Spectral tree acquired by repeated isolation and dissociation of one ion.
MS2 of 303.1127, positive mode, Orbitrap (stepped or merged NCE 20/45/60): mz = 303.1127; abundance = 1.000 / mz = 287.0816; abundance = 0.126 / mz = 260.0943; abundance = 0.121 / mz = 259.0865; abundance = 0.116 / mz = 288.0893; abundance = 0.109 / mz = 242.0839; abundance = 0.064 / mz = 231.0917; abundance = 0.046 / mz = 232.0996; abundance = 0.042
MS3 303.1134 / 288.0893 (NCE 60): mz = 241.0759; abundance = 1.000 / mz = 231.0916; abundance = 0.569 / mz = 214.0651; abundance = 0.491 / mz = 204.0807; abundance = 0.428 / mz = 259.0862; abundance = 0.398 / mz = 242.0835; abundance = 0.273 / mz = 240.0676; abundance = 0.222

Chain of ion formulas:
C19H15N2O2+, minus CH3 gives C18H12N2O2+
Adduct: [M+H]+
Formula: C19H14N2O2
Smiles: COc1nc2c(c(-c3ccco3)c1C#N)CCc1ccccc1-2
